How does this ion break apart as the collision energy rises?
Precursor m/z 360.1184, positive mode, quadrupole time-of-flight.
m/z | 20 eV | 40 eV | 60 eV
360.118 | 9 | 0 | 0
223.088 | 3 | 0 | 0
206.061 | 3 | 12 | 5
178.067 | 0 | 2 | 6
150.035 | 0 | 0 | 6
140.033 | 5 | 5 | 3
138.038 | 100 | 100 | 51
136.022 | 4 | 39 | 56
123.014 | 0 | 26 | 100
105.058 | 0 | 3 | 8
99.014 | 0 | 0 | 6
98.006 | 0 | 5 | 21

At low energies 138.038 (C7H8NS+) dominates the spectrum; 123.014 (C6H5NS+) does so at high energies.
{"adduct": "[M+H]+", "formula": "C18H18FN3O2S", "smiles": "O=C(NC(c1nccs1)C1CC1)c1cc(N2CCCC2=O)ccc1F"}
